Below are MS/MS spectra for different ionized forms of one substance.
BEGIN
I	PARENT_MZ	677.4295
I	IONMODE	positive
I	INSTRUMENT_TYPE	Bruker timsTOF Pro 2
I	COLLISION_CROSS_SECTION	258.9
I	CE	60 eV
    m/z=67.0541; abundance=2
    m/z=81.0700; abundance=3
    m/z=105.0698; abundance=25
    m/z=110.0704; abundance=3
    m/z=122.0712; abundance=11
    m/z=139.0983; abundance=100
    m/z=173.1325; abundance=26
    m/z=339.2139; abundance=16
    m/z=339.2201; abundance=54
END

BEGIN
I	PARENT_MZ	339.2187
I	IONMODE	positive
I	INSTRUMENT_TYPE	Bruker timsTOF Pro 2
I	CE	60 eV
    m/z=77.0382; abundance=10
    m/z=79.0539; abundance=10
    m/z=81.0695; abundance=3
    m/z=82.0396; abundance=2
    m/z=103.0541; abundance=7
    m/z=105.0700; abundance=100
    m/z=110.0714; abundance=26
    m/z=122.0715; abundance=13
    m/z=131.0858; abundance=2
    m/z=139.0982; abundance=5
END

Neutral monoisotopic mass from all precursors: 338.2111 from 677.4295 as [2M+H]+; 338.2114 from 339.2187 as [M+H]+.
Give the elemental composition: C20H26N4O
Assign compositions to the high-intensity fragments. from the [2M+H]+ precursor, 339.2201 C20H27N4O+, 173.1325 C13H17+, 139.0983 C6H11N4+, 122.0712 C6H8N3+, 105.0698 C8H9+
What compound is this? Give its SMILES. Cc1ccccc1C1(C(=O)NCc2nnc3n2CCC3)CCCCC1
Can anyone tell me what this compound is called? 1-(2-methylphenyl)-N-({5H,6H,7H-pyrrolo[2,1-c][1,2,4]triazol-3-yl}methyl)cyclohexane-1-carboxamide
